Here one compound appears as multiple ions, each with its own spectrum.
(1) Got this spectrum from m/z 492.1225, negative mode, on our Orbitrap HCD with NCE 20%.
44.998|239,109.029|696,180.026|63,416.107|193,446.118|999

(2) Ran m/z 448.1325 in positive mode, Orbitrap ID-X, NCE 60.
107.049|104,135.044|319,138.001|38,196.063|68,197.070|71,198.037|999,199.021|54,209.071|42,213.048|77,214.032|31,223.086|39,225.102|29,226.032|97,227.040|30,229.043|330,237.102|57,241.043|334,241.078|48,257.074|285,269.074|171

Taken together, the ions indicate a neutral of 447.1243 from 492.1225 as [M+HCOO]-, 447.1252 from 448.1325 as [M+H]+.
1. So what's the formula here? C24H21N3O4S
2. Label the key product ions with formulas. from the [M+H]+ precursor, 257.074 C14H13N2OS+, 241.043 C13H9N2OS+, 229.043 C12H9N2OS+, 198.037 C12H8NS+, 135.044 C8H7O2+
3. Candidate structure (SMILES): CCN1C(=O)c2cccnc2Sc2cc(CNC(=O)C3COc4ccccc4O3)ccc21
